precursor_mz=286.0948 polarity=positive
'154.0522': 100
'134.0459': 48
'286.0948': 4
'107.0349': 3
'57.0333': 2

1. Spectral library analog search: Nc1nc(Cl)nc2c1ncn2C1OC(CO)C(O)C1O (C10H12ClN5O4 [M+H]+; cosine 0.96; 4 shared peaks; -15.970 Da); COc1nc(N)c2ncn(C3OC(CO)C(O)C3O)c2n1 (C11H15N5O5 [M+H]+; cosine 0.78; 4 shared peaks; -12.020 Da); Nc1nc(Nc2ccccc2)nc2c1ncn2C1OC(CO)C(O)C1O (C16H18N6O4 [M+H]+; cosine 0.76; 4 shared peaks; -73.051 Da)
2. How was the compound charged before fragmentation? [M+H]+
3. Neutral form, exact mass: 285.0873
4. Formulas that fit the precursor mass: C10H12FN5O4 (+0.7 ppm), C11H16N3O4P (-1.1 ppm), C10H20FNO3S2 (+2.3 ppm), C11H8FN9 (-4.0 ppm); 13 CHNOPSFCl formulas within 5 ppm
5. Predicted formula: C10H12FN5O4
6. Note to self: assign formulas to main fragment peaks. 154.0522 C5H5FN5+, 134.0459 C5H4N5+
7. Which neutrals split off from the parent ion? C5H8O4 (an anhydropentose) to 154.0522
8. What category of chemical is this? Nucleosides, nucleotides, and analogues > Purine nucleosides
9. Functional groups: alcohol; imidazole; pyrimidine; aryl fluoride
10. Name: Fludarabine
11. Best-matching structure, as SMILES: Nc1nc(F)nc2c1ncn2C1OC(CO)C(O)C1O
12. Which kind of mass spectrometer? Orbitrap ID-X
13. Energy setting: NCE 20/30/60 merged
